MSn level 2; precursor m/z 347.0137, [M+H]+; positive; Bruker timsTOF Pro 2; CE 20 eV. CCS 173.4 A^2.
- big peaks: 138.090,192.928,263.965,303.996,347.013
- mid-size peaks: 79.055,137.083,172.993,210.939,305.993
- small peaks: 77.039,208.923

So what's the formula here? C12H12Cl2N4O2S. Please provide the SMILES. CC(c1nnnn1C1CC1)S(=O)(=O)c1ccc(Cl)c(Cl)c1.
